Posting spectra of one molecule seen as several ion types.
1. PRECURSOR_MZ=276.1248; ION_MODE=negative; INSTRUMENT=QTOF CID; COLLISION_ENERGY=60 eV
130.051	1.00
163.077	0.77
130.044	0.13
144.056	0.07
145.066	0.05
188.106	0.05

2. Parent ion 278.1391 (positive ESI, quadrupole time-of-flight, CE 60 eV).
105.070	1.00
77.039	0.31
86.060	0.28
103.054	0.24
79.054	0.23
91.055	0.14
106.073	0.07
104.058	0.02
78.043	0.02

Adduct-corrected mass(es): 277.1321 from 276.1248 as [M-H]-; 277.1318 from 278.1391 as [M+H]+.
- So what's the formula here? C15H19NO4
- Annotate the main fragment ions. from the [M-H]- precursor, 145.066 C10H9O-; 130.051 C5H8NO3-; 130.044 C9H6O-
- Tentative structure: CC(CC(=O)N1CCOCC1C(=O)O)c1ccccc1
